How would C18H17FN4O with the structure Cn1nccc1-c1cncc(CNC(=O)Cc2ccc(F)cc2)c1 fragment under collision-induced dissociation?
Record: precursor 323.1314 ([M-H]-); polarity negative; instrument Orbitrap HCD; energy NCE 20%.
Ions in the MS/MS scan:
- Short (up to 5%): 280.1245
- Medium (5 to 30%): 41.9980 109.0452
- Tall (over 30%): 185.0823 213.0770 323.1302
